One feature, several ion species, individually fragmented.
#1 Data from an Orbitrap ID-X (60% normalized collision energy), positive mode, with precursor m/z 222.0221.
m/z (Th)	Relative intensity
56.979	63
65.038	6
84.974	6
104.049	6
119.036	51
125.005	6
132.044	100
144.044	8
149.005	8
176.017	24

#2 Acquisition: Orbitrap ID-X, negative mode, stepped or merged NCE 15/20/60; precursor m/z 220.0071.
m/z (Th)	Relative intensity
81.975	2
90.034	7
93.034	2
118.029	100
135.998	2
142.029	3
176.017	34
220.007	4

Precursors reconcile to 221.0148 from 222.0221 as [M+H]+; 221.0144 from 220.0071 as [M-H]-.
formula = C10H7NO3S
fragments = from the [M+H]+ precursor, 176.017 C9H6NOS+; 65.038 C5H5+
smiles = O=C(O)c1csc(-c2ccc(O)cc2)n1
